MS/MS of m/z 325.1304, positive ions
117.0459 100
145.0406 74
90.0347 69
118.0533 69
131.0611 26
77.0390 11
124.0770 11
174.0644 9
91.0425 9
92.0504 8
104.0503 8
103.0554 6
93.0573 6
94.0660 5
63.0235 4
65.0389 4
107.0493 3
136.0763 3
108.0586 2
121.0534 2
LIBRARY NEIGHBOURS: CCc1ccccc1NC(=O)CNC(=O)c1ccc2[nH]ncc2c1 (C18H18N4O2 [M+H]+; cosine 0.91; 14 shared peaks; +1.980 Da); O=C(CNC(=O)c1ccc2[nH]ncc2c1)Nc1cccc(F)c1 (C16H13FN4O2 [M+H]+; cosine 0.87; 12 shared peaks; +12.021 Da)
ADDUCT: [M+H]+
CANDIDATE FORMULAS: C10H22ClN6O2P (+0.3 ppm), C17H16N4O3 (+2.7 ppm), C9H21ClN8OS (-5.0 ppm), C15H26Cl2O3 (-8.6 ppm), C22H16N2O (-9.7 ppm); 48 CHNOPSFCl formulas within 10 ppm
FORMULA: C17H16N4O3
GROUPS: amide, methoxy, benzene ring, pyrazole
SMILES: c1c(C(=O)NCC(=O)Nc2cccc(OC)c2)ccc2[nH]ncc12
INSTRUMENT: Bruker timsTOF Pro 2
COLLISION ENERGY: 60 eV
CCS: 197.2
